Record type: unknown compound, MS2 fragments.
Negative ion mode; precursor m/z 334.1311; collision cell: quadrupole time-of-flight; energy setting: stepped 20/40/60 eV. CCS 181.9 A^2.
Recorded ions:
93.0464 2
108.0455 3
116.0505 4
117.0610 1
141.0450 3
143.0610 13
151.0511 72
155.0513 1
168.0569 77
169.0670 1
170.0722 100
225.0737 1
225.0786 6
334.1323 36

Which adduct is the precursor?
[M-H]-
Formula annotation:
C18H17N5O2
Compound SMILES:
C1CC1c1ncc(C(=O)N2CCc3nc[nH]c3C2c2cccnc2)o1
